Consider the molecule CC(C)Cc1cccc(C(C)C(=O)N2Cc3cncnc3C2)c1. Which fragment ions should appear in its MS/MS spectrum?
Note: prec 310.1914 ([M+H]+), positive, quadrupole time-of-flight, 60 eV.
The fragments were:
• ion at 68.050, 184 C4H6N+
• ion at 77.040, 235 C6H5+
• ion at 79.055, 217 C6H7+
• ion at 91.055, 964 C7H7+
• ion at 93.046, 304 C5H5N2+
• ion at 94.053, 406 C5H6N2+
• ion at 95.061, 750 C5H7N2+
• ion at 103.055, 262 C8H7+
• ion at 104.061, 150 C8H8+
• ion at 105.070, 735 C8H9+
• ion at 115.055, 116 C9H7+
• ion at 117.070, 547 C9H9+
• ion at 119.086, 1000 C9H11+
• ion at 120.056, 548 C6H6N3+
• ion at 122.072, 236 C6H8N3+
CCS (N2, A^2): 186.0
